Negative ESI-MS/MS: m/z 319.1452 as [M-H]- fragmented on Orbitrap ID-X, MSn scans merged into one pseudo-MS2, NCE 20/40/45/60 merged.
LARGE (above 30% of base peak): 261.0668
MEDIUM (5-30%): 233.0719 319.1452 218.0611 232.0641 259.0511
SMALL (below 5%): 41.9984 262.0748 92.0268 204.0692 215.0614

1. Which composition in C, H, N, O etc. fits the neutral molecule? C20H20N2O2
2. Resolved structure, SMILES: CC(C)COc1ccc(C(=O)Nc2cccc3ncccc23)cc1
